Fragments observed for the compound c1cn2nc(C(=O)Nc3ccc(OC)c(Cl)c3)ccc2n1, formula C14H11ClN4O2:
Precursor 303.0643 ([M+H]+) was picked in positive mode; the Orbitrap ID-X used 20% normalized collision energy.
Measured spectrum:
strong (>30%): 303.064
medium (5-30%): 120.055 156.021
